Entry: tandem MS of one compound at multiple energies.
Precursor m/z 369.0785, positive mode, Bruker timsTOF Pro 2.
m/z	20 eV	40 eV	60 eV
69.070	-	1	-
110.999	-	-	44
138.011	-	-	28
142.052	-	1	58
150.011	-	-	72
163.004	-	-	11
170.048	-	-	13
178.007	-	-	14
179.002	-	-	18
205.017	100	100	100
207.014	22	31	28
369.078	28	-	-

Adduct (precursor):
[M+H]+
Assign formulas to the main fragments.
205.017 C10H6ClN2O+; 110.999 C6H4Cl+
What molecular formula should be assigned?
C15H17ClN4O3S
Name:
N-{1-[1-(4-chlorophenyl)-1H-pyrazole-4-carbonyl]pyrrolidin-3-yl}methanesulfonamide
What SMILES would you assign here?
CS(=O)(=O)NC1CCN(C(=O)c2cnn(-c3ccc(Cl)cc3)c2)C1
